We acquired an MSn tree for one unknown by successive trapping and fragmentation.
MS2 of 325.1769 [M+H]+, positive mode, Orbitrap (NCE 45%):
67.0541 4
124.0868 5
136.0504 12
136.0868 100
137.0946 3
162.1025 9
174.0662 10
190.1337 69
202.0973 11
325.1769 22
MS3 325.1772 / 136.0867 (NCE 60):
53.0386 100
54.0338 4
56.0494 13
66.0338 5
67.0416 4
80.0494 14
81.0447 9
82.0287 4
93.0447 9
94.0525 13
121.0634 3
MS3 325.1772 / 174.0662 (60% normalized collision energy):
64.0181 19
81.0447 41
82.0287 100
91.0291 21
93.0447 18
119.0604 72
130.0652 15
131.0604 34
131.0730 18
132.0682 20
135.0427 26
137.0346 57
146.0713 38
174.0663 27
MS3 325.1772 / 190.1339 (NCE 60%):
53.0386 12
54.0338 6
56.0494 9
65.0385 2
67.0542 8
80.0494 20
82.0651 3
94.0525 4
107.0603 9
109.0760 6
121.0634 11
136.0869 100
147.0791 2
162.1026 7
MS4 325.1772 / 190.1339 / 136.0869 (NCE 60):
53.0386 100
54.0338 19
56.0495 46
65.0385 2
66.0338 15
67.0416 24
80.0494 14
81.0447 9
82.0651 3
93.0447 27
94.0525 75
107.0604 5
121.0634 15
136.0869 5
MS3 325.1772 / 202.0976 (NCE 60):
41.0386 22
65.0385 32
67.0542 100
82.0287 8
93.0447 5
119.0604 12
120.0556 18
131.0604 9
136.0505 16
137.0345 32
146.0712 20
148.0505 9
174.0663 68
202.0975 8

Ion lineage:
C17H21N6O+, minus C10H11N3O gives C7H10N3+
C17H21N6O+, minus C8H13N3 gives C9H8N3O+
C17H21N6O+, minus C6H5N3O gives C11H16N3+, minus C4H6 gives C7H10N3+
C17H21N6O+, minus C6H9N3 gives C11H12N3O+
FORMULA	C17H20N6O
SMILES	c12cccnc1n(C1CCN(c3cc(CC)ncn3)CC1)c(=O)[nH]2
NAME	3-[1-(6-ethylpyrimidin-4-yl)piperidin-4-yl]-1H,2H,3H-imidazo[4,5-b]pyridin-2-one
